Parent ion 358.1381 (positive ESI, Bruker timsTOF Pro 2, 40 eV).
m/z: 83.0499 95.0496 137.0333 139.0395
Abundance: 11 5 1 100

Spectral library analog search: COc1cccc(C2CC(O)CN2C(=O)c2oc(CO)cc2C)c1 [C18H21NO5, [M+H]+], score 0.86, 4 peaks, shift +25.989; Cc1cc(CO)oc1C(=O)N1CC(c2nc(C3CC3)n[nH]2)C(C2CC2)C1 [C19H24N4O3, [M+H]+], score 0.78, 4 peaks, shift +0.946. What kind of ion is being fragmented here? [M+H]+. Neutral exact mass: 357.1300. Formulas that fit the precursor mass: C16H18F3N3O3 (+2.2 ppm), C12H25FN3O4PS (+5.8 ppm), C13H22F3N3O3S (-7.2 ppm); 76 CHNOPSFCl formulas within 10 ppm. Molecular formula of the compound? C16H18F3N3O3. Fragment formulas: 139.0395 C7H7O3+; 95.0496 C6H7O+; 83.0499 C5H7O+. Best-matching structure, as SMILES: Cc1cc(CO)oc1C(=O)N1CCC(n2ccc(C(F)(F)F)n2)CC1.
